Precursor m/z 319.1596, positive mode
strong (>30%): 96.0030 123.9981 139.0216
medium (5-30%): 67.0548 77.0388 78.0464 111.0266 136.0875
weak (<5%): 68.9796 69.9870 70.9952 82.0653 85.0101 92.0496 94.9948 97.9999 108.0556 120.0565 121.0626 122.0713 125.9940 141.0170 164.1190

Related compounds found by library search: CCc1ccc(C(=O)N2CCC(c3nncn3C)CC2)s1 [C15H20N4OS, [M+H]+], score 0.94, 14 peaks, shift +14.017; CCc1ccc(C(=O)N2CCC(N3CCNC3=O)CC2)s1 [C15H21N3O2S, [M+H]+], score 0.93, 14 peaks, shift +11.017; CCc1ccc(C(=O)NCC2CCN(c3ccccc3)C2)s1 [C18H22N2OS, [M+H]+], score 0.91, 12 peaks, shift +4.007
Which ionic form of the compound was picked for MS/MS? [M+H]+
Suggest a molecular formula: C16H22N4OS
Product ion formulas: 139.0216 C7H7OS+; 111.0266 C6H7S+; 96.0030 C5H4S+
Assign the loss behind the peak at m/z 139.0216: C9H16N4
Detected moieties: amide, piperidine, thiophene
Common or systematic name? 4-(4-ethyl-4H-1,2,4-triazol-3-yl)-1-(5-ethylthiophene-2-carbonyl)piperidine
Predicted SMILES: CCc1ccc(C(=O)N2CCC(c3nncn3CC)CC2)s1
Instrument: Bruker timsTOF Pro 2
Energy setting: 60 eV
CCS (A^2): 175.6
